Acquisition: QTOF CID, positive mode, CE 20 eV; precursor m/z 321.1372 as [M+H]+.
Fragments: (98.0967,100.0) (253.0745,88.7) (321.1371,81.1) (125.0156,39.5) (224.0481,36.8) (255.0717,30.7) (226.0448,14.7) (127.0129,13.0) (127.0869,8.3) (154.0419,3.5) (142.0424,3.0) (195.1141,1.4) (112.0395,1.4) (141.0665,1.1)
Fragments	253.0745 C12H14ClN2O2+; 224.0481 C11H11ClNO2+; 154.0419 C8H9ClN+; 127.0869 C6H11N2O+; 125.0156 C7H6Cl+; 98.0967 C6H12N+
Formula	C17H21ClN2O2
Smiles	O=C(NCc1ccccc1Cl)C1CC(=O)N(C2CCCC2)C1
